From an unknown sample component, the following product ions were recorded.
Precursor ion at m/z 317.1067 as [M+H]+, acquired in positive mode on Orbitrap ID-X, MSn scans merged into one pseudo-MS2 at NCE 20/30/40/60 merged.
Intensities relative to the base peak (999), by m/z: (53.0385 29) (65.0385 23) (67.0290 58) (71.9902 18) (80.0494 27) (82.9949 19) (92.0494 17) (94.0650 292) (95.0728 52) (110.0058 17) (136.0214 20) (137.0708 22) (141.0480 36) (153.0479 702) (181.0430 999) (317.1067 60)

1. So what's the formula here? C15H16N4O2S
2. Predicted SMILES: Cc1cc(C)nc(SCC(=O)NN=Cc2cccc(O)c2)n1
